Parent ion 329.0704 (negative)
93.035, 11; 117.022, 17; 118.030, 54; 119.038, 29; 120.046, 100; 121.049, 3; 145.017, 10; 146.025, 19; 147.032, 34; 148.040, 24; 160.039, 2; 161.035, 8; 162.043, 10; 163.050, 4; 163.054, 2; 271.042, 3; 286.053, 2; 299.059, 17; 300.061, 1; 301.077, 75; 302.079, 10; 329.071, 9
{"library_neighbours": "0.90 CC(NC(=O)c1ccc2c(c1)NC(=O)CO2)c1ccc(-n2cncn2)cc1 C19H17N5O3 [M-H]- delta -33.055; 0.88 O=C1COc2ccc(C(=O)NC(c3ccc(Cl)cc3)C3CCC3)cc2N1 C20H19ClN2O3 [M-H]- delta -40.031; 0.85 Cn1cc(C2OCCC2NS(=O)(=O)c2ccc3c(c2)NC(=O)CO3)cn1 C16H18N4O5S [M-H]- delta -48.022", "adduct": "[M-H]-", "candidate_formulas": "C17H15ClN2O3 (+1.7 ppm), C16H15N2O4P (+2.2 ppm), C13H19ClF3O2P (+4.1 ppm), C23H10N2O (-5.0 ppm); 85 CHNOPSFCl formulas within 10 ppm", "formula": "C17H15ClN2O3", "neutral_losses": "CO (carbon monoxide) to 301.077", "smiles": "CC(NC(=O)c1ccc2c(c1)NC(=O)CO2)c1cccc(Cl)c1", "instrument": "Bruker timsTOF Pro 2", "collision_energy": "40 eV", "ccs": "188.2"}
